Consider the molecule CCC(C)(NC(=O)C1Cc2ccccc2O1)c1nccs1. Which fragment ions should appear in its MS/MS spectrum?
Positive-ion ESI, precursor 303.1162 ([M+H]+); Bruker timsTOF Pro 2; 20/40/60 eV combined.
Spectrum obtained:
98.0065	13
99.0142	7
112.0221	3	C5H6NS+
124.0223	3	C6H6NS+
125.0300	9	C6H7NS+
140.0541	100	C7H10NS+
303.1171	5	C16H19N2O2S+
